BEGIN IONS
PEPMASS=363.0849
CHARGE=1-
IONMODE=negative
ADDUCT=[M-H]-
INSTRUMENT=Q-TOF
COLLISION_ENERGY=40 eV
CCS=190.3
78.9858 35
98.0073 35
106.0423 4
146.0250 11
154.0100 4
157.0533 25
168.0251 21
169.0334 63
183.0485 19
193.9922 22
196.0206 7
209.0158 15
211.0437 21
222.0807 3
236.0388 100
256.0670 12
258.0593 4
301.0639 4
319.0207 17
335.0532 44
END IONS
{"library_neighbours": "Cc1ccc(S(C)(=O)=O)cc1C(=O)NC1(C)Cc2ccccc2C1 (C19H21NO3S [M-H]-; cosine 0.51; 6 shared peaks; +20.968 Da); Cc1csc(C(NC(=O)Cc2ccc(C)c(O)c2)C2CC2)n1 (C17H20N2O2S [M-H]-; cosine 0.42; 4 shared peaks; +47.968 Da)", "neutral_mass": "364.0915", "formula": "C17H20N2O3S2", "fragments": "335.0532 C15H15N2O3S2-, 236.0388 C11H10NO3S-, 169.0334 C8H9O2S-", "smiles": "C1CC(NC(=O)c2cc(S(C)(=O)=O)ccc2C)(c2nc(C)cs2)C1"}
